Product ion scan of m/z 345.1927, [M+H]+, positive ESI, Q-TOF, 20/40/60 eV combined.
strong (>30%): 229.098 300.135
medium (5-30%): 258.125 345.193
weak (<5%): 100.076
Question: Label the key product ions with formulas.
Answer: 300.135 C16H18N3O3+; 258.125 C14H16N3O2+; 229.098 C13H13N2O2+; 100.076 C5H10NO+
Question: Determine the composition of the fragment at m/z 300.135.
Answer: C16H18N3O3+
Question: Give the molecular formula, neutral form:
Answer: C18H24N4O3
Question: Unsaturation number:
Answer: 9
Question: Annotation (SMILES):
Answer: CC(C)c1cccc(-n2cc(O)c(C(=O)NCCC(=O)N(C)C)n2)c1
